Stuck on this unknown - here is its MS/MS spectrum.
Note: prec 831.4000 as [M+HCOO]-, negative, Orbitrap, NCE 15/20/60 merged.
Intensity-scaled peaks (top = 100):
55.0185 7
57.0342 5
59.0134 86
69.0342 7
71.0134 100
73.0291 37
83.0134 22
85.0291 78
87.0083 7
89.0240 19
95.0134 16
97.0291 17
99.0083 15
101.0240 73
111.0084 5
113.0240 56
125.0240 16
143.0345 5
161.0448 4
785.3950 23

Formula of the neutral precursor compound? C39H62O16. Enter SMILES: CC(=O)C1=CCC2C3CCC4CC(OC5OC(CO)C(OC6OC(C)C(O)C(O)C6O)C(O)C5OC5OC(CO)C(O)C(O)C5O)CCC4(C)C3CCC12C.
